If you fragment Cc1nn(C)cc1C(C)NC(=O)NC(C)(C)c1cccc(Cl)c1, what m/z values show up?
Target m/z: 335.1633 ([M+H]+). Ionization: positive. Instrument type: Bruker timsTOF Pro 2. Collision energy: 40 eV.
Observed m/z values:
123.092 / 100; 166.098 / 33; 97.077 / 25; 153.047 / 5; 125.016 / 5; 70.030 / 3
